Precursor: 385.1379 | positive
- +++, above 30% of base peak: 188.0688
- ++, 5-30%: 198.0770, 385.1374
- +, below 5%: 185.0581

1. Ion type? [M+H]+
2. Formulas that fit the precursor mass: C21H21FN2O2S (-0.4 ppm), C18H19F3N2O4 (+2.4 ppm), C25H21O2P (+7.0 ppm); 132 CHNOPSFCl formulas within 10 ppm
3. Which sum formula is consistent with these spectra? C18H19F3N2O4
4. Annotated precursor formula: C18H20F3N2O4+
5. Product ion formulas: 198.0770 C9H12NO4+; 188.0688 C9H9F3N+
6. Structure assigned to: 1-{1-methyl-5-oxo-2-[4-(trifluoromethyl)phenyl]pyrrolidine-3-carbonyl}pyrrolidine-3-carboxylic acid
7. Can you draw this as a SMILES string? CN1C(=O)CC(C(=O)N2CCC(C(=O)O)C2)C1c1ccc(C(F)(F)F)cc1
8. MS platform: Bruker timsTOF Pro 2
9. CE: stepped 20/40/60 eV
10. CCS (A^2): 189.4
